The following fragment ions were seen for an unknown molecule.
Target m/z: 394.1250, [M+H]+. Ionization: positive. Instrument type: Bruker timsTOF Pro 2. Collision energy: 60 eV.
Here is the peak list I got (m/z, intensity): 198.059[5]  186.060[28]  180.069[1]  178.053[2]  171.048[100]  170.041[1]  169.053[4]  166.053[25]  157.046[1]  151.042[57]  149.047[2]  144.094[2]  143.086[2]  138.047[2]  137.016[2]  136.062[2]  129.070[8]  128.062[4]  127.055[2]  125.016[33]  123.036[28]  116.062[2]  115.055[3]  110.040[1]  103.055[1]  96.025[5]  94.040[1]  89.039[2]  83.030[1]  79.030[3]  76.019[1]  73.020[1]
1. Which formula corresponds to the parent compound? C18H18ClF2N5O
2. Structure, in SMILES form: FC(F)c1nnc2ccc(NCC3(c4ccc(Cl)cc4)CCOCC3)nn12
